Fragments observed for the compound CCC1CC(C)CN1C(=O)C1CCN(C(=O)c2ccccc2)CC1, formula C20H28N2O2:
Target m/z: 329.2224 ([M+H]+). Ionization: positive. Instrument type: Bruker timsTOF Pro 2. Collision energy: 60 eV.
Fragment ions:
(77.039 1.00)(C6H5+) (82.065 0.03)(C5H8N+) (96.081 0.03)(C6H10N+) (105.034 0.73)(C7H5O+) (114.128 0.02)(C7H16N+) (126.092 0.10)(C7H12NO+)
